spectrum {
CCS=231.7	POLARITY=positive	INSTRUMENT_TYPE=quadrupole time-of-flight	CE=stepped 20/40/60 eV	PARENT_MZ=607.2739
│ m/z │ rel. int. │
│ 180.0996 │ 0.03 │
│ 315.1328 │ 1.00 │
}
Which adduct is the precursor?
[2M+Na]+
What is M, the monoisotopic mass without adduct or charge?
292.1423
What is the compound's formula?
C15H20N2O4
Precursor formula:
C30H40N4NaO8+
Fragment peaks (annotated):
180.0996 C8H15NNaO2+
Which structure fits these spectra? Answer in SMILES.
Cc1cnc(C(=O)N2CCOC3(CCCOC3)C2)c(O)c1
